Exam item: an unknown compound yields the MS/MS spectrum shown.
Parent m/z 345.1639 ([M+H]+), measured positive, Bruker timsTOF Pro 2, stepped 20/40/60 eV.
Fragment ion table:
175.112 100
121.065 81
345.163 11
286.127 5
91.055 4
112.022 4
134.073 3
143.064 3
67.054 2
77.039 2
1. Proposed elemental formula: C19H24N2O2S
2. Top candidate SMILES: COc1ccc(C2(C(=O)N(C)Cc3csc(C)n3)CCCC2)cc1
